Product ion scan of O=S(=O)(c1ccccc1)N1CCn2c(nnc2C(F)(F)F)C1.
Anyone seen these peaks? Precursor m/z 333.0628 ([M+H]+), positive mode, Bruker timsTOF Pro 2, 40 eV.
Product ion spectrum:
77.039	5
118.022	9 "C3H2F2N3+"
138.028	21 "C3H3F3N3+"
144.037	3 "C5H4F2N3+"
150.028	6 "C4H3F3N3+"
164.044	8 "C5H5F3N3+"
165.050	4
191.054	100 "C6H6F3N4+"
